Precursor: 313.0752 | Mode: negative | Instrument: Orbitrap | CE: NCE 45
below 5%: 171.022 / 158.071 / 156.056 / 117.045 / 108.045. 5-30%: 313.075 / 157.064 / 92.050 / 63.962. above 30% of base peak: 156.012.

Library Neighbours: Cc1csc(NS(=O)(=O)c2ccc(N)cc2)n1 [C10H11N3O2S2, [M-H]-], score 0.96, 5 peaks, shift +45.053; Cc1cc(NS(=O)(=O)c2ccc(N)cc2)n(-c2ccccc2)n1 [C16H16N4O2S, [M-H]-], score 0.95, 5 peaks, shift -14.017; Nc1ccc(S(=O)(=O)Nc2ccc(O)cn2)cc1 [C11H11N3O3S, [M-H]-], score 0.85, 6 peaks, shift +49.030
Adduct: [M-H]-
Neutral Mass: 314.0837
Candidate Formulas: C12H12F2N4O4 (-0.6 ppm), C17H15ClN2O2 (+0.9 ppm), C10H15ClN8S (-1.3 ppm), C15H14N4O2S (-4.0 ppm), C15H19FO2S2 (+4.5 ppm); 32 CHNOPSFCl formulas within 5 ppm
Formula: C15H14N4O2S
Precursor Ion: C15H13N4O2S-
Class: Organoheterocyclic compounds > Azoles > Pyrazoles
Groups: aniline nitrogen, sulfonamide, benzene ring, pyrazole
Name: sulfaphenazole
Smiles: c1cc(S(=O)(=O)Nc2ccnn2-c2ccccc2)ccc1N
